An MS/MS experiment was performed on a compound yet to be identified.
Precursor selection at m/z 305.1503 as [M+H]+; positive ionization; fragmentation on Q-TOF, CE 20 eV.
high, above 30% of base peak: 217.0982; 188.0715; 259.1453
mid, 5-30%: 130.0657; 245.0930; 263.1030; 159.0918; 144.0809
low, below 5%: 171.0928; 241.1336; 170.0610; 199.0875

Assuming [M+H]+, subtracting the adduct gives 305.1503 - 1.0073 = 304.1430 Da for the neutral.
With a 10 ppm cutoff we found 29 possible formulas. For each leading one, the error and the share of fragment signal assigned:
C8H22ClFN6O3 +1.4 ppm, 78%
C16H20N2O4 +2.4 ppm, 100%
C10H21N6O3P +5.7 ppm, 86%
C9H17FN8O3 +7.4 ppm, 78%
The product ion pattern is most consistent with C16H20N2O4 (mass error +2.4 ppm, RDBE 8).
Breaking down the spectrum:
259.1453 C15H19N2O2+, loss of formic acid (or H2O + CO) (CH2O2)
245.0930 C13H13N2O3+, loss of C3H8O
217.0982 C12H13N2O2+, loss of C4H8O2
188.0715 C11H10NO2+, loss of C5H11NO2
130.0657 C9H8N+, loss of C7H13NO4; indolylmethyl (quinolinium)
Portions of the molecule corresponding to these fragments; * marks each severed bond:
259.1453 *C(Cc1c[nH]c2ccccc12)NC(=O)COC(C)C
245.0930 *CC(=O)NC(Cc1c[nH]c2ccccc12)C(=O)O
217.0982 *OCC(=O)NC(*)Cc1c[nH]c2ccccc12
188.0715 *C(Cc1c[nH]c2ccccc12)C(=O)O
Solution: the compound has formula C16H20N2O4 and SMILES CC(C)OCC(=O)NC(Cc1c[nH]c2ccccc12)C(=O)O.
